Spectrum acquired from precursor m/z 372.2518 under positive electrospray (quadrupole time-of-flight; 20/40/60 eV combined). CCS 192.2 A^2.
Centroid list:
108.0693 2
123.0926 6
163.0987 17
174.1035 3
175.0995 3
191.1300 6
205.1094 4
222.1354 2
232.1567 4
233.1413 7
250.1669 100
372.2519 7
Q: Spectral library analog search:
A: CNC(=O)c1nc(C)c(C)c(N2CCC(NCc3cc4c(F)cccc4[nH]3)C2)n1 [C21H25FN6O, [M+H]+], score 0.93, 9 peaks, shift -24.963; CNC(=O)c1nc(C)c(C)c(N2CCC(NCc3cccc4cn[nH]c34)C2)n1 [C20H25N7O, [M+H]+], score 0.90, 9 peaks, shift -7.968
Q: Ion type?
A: [M+H]+
Q: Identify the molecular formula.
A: C19H29N7O
Q: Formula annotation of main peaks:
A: 250.1669 C12H20N5O+, 233.1413 C12H17N4O+, 191.1300 C10H15N4+, 163.0987 C8H11N4+, 123.0926 C7H11N2+
Q: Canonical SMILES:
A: CNC(=O)c1nc(C)c(C)c(N2CCC(NCc3nc(C(C)C)c[nH]3)C2)n1
